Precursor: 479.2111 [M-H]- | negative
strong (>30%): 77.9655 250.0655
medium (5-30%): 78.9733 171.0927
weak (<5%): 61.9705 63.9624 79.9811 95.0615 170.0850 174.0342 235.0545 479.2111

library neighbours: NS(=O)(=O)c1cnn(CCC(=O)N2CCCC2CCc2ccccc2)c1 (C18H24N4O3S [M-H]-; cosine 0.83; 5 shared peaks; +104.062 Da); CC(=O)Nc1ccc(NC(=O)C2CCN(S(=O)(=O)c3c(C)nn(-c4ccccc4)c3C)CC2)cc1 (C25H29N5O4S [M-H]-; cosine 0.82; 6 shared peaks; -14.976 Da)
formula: C26H32N4O3S
precursor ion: C26H31N4O3S-
fragments: 250.0655 C11H12N3O2S-, 171.0927 C11H11N2-, 95.0615 C5H7N2-, 78.9733 HNO2S-, 77.9655 NO2S-
name: 1-[(3,5-DIMETHYL-1-PHENYL-1H-PYRAZOL-4-YL)SULFONYL]-N-(2,4,6-TRIMETHYLPHENYL)PIPERIDINE-4-CARBOXAMIDE
smiles: c1(NC(=O)C2CCN(S(=O)(=O)c3c(C)nn(-c4ccccc4)c3C)CC2)c(C)cc(C)cc1C
instrument: Orbitrap ID-X, MSn scans merged into one pseudo-MS2
collision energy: NCE 20/40/45/60 merged
